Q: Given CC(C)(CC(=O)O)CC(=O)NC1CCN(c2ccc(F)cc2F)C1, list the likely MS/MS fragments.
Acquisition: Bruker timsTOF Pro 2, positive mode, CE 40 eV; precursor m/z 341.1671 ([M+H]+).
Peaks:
73.0662/45;
83.0502/28;
97.0659/34;
115.0763/100;
140.0318/208;
142.0470/47;
143.0711/42;
180.0628/33;
182.0783/999;
199.1050/44
Collision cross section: 177.0
